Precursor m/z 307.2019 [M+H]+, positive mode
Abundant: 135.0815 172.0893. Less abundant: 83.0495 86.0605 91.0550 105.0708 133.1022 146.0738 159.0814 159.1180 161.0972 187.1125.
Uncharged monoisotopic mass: 306.1943
Which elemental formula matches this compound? C17H26N2O3
Product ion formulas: 172.0893 C12H12O+, 161.0972 C11H13O+, 135.0815 C9H11O+
RDB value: 6
Report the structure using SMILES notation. CCN(C)C(=O)NCc1ccc(C)cc1OCC1CCOC1
Instrument: Bruker timsTOF Pro 2
Which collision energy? 40 eV
Collision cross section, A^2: 171.0
